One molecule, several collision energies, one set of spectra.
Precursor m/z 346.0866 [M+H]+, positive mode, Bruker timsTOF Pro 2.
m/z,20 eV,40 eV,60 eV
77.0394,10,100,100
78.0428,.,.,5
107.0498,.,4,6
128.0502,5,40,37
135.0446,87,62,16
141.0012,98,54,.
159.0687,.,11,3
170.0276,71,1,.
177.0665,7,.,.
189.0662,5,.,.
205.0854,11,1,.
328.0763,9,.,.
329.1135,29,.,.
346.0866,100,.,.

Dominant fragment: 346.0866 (C16H16N3O4S+) at low energy, 77.0394 (C6H5+) at high energy.
1. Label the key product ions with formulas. 170.0276 C7H8NO2S+; 141.0012 C6H5O2S+; 77.0394 C6H5+
2. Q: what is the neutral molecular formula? C16H15N3O4S
3. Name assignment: N-{[5-(4-methoxyphenyl)-1,2,4-oxadiazol-3-yl]methyl}benzenesulfonamide
4. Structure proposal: COc1ccc(-c2nc(CNS(=O)(=O)c3ccccc3)no2)cc1
